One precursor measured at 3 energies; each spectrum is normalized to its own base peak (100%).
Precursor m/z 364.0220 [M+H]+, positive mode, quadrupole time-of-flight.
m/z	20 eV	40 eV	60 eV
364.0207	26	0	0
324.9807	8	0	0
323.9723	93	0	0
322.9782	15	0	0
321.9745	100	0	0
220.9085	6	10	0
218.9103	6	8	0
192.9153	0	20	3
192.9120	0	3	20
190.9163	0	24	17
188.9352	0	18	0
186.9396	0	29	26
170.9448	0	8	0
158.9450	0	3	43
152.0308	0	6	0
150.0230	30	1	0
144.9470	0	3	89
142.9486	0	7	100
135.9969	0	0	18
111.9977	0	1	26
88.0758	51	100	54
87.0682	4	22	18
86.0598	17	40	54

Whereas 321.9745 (C10H13BrNO4S+) is the most intense fragment under gentle conditions, 142.9486 (C5H4Br+) prevails under harsh ones.
- Determine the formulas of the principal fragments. 321.9745 C10H13BrNO4S+; 190.9163 C5H4BrOS+; 150.0230 C4H8NO3S+; 142.9486 C5H4Br+; 88.0758 C4H10NO+; 87.0682 C4H9NO+; 86.0598 C4H8NO+
- Give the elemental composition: C13H18BrNO4S
- SMILES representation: c1cc(Br)cc(S(=O)(=O)N2CCOCC2)c1OCCC
